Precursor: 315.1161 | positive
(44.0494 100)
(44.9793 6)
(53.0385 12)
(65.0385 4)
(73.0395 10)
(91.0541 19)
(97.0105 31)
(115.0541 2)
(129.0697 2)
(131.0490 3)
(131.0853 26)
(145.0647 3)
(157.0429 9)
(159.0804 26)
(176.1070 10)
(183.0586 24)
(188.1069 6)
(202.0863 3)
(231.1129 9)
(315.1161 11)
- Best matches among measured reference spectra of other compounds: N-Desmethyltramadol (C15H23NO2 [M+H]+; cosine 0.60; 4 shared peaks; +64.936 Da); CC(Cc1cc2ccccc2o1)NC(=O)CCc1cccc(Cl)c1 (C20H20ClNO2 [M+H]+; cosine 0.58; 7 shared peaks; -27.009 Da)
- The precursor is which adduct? [M+H]+
- From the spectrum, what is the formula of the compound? C17H18N2O2S
- State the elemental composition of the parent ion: C17H19N2O2S+
- Which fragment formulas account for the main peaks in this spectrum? 183.0586 C8H11N2OS+; 176.1070 C11H14NO+; 159.0804 C11H11O+; 131.0853 C10H11+; 97.0105 C5H5S+; 91.0541 C7H7+; 73.0395 C2H5N2O+; 44.0494 C2H6N+
- What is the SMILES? CC(Cc1cc2ccccc2o1)NC(=O)NCc1cccs1
- Instrument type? Orbitrap ID-X, MSn scans merged into one pseudo-MS2
- Energy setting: merged NCE 15/20/40/60
